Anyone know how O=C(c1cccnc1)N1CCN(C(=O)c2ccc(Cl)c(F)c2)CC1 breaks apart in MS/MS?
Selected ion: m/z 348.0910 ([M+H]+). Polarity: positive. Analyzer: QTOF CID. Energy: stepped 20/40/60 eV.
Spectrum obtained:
over 30%	78.034 [C5H4N+], 106.029, 156.986 [C7H3ClFO+], 348.092 [C17H16ClFN3O2+]
5 to 30%	108.045 [C6H6NO+], 128.991 [C6H3ClF+]
up to 5%	80.050 [C5H6N+]
